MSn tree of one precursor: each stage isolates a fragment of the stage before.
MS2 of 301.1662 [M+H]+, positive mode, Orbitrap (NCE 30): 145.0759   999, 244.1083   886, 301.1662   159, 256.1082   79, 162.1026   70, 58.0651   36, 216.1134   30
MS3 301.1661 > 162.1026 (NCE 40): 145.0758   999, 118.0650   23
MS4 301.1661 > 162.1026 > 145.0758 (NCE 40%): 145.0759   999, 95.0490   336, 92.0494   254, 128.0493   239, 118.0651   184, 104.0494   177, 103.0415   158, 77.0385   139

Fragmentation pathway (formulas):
C16H21N4O2+ -(C7H9NO2)-> C9H12N3+ -(H3N)-> C9H9N2+
Question: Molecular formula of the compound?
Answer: C16H20N4O2
Question: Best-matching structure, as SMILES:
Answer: CCN1CC(C(=O)NCc2nc3ccccc3n2C)CC1=O
